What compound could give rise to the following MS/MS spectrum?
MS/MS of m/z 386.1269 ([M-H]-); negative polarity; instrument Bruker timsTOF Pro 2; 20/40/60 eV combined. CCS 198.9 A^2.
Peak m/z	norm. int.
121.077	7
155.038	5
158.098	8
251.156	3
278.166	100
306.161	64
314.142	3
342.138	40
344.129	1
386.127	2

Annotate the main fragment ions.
342.138 C19H21ClN3O-, 306.161 C19H20N3O-, 278.166 C18H20N3-, 158.098 C11H12N-, 155.038 C7H8ClN2-, 121.077 C7H9N2-
Calculated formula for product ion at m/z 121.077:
C7H9N2-
What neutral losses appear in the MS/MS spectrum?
CO2 (carbon dioxide) to 342.138
Provide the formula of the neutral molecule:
C20H22ClN3O3
Calculate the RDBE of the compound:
11
Detected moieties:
carboxylic acid; amide; benzene ring; piperidine; pyrimidine; aryl chloride
Predicted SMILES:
CC(C)c1ncc(Cl)c(C(=O)N2CCC(C(=O)O)(c3ccccc3)CC2)n1
